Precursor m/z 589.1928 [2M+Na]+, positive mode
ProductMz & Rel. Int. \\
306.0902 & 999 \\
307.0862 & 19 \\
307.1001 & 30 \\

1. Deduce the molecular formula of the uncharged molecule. C17H14FNO2
2. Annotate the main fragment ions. 306.0902 C17H14FNNaO2+
3. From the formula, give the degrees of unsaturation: 11
4. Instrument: Bruker timsTOF Pro 2
5. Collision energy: 20/40/60 eV combined
6. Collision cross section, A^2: 241.3
